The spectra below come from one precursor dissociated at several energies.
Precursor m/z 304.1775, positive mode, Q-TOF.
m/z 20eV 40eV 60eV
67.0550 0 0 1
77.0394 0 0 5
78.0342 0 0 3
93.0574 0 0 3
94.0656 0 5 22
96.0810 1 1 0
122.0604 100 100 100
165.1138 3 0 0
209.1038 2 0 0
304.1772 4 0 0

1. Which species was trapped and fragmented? [M+H]+
2. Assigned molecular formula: C15H21N5O2
3. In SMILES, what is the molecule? Cc1ccc(C(=O)N2CCCC(O)(Cn3ccnn3)C2)n1C
